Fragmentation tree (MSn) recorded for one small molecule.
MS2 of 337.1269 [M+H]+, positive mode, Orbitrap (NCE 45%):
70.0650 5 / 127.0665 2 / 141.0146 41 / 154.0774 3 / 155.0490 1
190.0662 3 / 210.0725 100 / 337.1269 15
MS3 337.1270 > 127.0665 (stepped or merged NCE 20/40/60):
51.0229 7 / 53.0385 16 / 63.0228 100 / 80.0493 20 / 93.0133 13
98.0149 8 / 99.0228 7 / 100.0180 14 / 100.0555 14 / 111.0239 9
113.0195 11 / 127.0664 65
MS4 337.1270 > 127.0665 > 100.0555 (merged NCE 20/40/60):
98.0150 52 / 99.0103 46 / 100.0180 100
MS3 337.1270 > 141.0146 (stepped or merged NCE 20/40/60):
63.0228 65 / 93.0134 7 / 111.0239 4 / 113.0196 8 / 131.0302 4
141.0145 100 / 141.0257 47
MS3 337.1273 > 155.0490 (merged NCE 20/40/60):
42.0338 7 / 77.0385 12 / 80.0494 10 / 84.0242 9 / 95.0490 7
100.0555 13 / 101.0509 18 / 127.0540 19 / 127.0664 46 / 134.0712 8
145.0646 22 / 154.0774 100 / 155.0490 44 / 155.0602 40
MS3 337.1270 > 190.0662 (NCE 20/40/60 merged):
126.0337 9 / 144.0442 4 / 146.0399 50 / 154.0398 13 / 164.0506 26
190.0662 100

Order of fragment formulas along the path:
C16H16F3N4O+ -(C9H13FN4)-> C7H3F2O+
C16H16F3N4O+ -(C5H7F2N3)-> C11H9FNO+
1. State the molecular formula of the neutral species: C16H15F3N4O
2. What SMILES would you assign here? Fc1c(C)ncnc1N1CCN(C(=O)c2c(F)cccc2F)CC1
3. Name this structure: 4-[4-(2,6-difluorobenzoyl)piperazin-1-yl]-5-fluoro-6-methylpyrimidine
